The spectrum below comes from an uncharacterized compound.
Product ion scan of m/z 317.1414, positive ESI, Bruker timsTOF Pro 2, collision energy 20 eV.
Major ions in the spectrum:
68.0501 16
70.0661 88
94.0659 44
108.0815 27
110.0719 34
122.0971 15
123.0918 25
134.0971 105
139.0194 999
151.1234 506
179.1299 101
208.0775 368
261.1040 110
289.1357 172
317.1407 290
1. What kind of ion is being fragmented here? [M+H]+
2. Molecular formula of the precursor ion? C16H18FN4O2+
3. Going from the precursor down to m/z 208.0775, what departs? C5H7N3
4. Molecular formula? C16H17FN4O2
5. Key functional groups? amide, phenol, benzene ring, pyrrolidine, aryl fluoride
6. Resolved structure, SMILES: O=C(c1ccc(O)c(F)c1)N1CCC(n2cc(C3CC3)nn2)C1
